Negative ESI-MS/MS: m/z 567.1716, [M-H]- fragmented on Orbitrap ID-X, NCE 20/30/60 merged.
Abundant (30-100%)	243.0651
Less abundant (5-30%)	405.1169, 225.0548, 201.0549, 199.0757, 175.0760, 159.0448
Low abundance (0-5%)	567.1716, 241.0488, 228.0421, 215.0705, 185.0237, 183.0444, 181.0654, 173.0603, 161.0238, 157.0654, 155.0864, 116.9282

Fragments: 405.1169 C20H21O9-; 243.0651 C14H11O4-; 225.0548 C14H9O3-; 201.0549 C12H9O3-; 199.0757 C13H11O2-; 181.0654 C13H9O-; 159.0448 C10H7O2-
Neutral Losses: C6H10O5 (an anhydrohexose) to 405.1169
Formula: C26H32O14
Groups: phenol, alcohol, glycoside, benzene ring
Smiles: OCC1OC(Oc2cc(O)cc(C=Cc3ccc(OC4OC(CO)C(O)C(O)C4O)cc3O)c2)C(O)C(O)C1O
Name: Mulberroside A
